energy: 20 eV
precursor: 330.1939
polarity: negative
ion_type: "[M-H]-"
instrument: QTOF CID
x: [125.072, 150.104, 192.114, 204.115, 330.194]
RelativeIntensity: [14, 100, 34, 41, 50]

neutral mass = 331.2008
precursor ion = C17H24N5O2-
fragments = 204.115 C11H14N3O-; 192.114 C10H14N3O-; 150.104 C8H12N3-
formula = C17H25N5O2
rdbe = 8
groups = amide; piperidine; pyrazole
smiles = CCCc1noc(CCCC(=O)N2CCCC(c3ccn[nH]3)C2)n1
